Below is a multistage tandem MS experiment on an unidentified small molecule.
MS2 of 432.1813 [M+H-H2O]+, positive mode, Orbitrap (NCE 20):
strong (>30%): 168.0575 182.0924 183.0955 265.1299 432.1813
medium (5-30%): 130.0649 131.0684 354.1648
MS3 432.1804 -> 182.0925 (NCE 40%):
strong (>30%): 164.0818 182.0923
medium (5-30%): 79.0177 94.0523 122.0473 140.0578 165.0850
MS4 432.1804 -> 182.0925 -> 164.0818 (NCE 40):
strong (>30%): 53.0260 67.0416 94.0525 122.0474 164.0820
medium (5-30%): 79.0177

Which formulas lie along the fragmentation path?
C21H27ClN5O3+ -(C13H15ClN2O)-> C8H12N3O2+ -(H2O)-> C8H10N3O+
- Which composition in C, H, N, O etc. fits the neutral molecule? C21H28ClN5O4
- Predicted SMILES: CC1CN(C(=O)Cn2cc(NC(=O)NCC(C)(O)c3cccc(Cl)c3)cn2)CC(C)O1
